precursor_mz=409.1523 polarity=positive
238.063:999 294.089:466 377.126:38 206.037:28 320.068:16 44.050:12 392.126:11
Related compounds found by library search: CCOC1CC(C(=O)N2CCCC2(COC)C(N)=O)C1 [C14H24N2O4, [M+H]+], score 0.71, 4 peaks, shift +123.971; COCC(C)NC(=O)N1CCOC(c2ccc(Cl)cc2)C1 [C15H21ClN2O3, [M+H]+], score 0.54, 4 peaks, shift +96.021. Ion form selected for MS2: [M+H]+. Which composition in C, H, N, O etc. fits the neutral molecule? C20H25ClN2O5. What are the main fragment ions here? 377.126 C19H22ClN2O4+; 294.089 C15H17ClNO3+; 238.063 C12H13ClNO2+. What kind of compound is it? Hydropyridines. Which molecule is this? Levamlodipine. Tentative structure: CCOC(=O)C1=C(COCCN)NC(C)=C(C(=O)OC)C1c1ccccc1Cl. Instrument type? Orbitrap ID-X. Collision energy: NCE 15%.
